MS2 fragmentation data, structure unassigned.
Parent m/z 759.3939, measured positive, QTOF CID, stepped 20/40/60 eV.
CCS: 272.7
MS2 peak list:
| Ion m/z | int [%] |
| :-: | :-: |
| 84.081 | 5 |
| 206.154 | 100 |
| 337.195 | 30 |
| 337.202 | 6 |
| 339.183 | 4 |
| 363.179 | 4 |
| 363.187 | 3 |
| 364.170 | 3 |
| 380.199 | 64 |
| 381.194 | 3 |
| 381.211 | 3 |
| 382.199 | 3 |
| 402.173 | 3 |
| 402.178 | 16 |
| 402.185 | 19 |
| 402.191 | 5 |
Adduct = [2M+H]+
Neutral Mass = 379.1930
Precursor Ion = C38H59N6O6S2+
Fragments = 380.199 C19H30N3O3S+; 337.195 C18H29N2O2S+; 206.154 C13H20NO+; 84.081 C5H10N+
Diagnostic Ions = 84.081 = tetrahydropyridinium (piperidine type)
Formula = C19H29N3O3S
Rdbe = 7
Groups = amide; urea; thioether; benzene ring; piperidine
Smiles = CSCCC(NC(N)=O)C(=O)N1CCC(Oc2cc(C)ccc2C)CC1
Name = {1-[4-(2,5-dimethylphenoxy)piperidin-1-yl]-4-(methylsulfanyl)-1-oxobutan-2-yl}urea
